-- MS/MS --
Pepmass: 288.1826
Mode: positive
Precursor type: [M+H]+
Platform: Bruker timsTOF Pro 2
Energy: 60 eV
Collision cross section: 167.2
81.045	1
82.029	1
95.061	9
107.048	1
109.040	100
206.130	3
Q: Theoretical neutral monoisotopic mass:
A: 287.1746
Q: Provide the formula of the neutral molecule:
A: C15H21N5O
Q: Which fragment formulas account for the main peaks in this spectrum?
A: 109.040 C5H5N2O+; 95.061 C5H7N2+
Q: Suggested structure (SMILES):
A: Cc1cnn(CC2CCCCN2C(=O)c2ccnn2C)c1
